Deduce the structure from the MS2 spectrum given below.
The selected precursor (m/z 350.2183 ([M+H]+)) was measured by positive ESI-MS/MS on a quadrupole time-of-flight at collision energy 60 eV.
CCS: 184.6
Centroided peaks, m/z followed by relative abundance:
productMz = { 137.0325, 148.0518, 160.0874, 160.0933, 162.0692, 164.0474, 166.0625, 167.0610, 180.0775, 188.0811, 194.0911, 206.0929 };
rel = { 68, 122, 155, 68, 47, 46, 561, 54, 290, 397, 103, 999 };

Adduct [M+H]+ -> M = 350.2183 - 1.0073 = 349.2110 Da
There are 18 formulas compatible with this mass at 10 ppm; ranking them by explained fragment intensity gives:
C17H27N5O3 -1.0 ppm, 96%
C15H26F3N5O +6.0 ppm, 72%
C12H28ClN9O +1.4 ppm, 69%
C15H29F2N5S -0.4 ppm, 67%
C15H24FN9 -8.2 ppm, 59%
Top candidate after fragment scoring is C17H27N5O3 at -1.0 ppm with RDBE 7.
Peak-by-peak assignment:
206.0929 C10H12N3O2+, loss of C7H16N2O
188.0811 C10H10N3O+, loss of C7H18N2O2
180.0775 C8H10N3O2+, loss of C9H18N2O
166.0625 C7H8N3O2+, loss of C10H20N2O
164.0474 C7H6N3O2+, loss of C10H22N2O
160.0874 C9H10N3+, loss of C8H18N2O3
148.0518 C7H6N3O+, loss of C10H22N2O2
Give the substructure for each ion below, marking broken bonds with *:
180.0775 *N(*)c1ncc(C(=O)OCC)c(C)n1
Annotated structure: ethyl 2-{4-[(dimethylcarbamoyl)methyl]-1,4-diazepan-1-yl}-4-methylpyrimidine-5-carboxylate (C17H27N5O3), CCOC(=O)c1cnc(N2CCCN(CC(=O)N(C)C)CC2)nc1C
